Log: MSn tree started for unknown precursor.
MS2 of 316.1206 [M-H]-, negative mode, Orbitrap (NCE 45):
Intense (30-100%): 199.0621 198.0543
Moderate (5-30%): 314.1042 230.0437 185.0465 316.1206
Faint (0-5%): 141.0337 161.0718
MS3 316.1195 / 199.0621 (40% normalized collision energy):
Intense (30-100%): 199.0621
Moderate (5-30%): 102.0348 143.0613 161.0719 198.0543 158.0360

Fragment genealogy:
C18H14N5O-, minus C8H7N gives C10H7N4O-
Deduce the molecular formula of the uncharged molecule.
C18H15N5O
What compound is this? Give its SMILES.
c1ccc2c(c1)CN(Cc1nc3c4c(cccc4n1)C(=O)NN3)C2
